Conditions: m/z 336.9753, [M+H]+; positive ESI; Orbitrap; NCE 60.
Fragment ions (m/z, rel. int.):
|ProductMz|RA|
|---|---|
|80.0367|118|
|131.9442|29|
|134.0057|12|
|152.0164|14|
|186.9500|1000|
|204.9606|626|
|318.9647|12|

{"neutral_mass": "335.9680", "precursor_ion": "C12H10BrN4OS+", "fragments": "186.9500 C5H4BrN2O+; 80.0367 C4H4N2+", "formula": "C12H9BrN4OS", "rdbe": "10", "groups": "amide, benzene ring, pyrazole, thiazole, aryl bromide", "smiles": "Cn1cc(Br)c(C(=O)Nc2nc3ccccc3s2)n1"}
